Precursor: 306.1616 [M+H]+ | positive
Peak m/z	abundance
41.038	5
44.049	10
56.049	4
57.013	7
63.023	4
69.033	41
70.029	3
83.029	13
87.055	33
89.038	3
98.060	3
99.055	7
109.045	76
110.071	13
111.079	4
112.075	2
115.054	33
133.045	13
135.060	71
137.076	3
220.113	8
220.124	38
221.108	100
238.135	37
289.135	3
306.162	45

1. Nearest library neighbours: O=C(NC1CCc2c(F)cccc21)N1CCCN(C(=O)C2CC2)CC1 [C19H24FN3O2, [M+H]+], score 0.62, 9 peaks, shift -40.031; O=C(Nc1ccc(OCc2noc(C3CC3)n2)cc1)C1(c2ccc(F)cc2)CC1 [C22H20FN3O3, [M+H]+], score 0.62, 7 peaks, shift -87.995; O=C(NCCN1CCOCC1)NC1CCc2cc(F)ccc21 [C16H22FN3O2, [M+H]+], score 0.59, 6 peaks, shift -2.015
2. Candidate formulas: C16H20FN3O2 (+1.2 ppm), C11H23F4N3S (-1.8 ppm), C13H21F2N3O3 (-2.5 ppm), C13H24ClF4N (+3.2 ppm); 13 CHNOPSFCl formulas within 5 ppm
3. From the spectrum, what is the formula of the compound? C16H20FN3O2
4. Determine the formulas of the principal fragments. 221.108 C12H14FN2O+, 220.124 C12H15FN3+, 135.060 C9H8F+, 109.045 C7H6F+, 69.033 C4H5O+
5. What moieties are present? amide, urea, benzene ring, aryl fluoride
6. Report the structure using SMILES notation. O=C(NCC(Cc1cccc(F)c1)N1CCNC1=O)C1CC1
7. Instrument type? Orbitrap ID-X, MSn scans merged into one pseudo-MS2
8. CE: NCE 20/30/40/60 merged
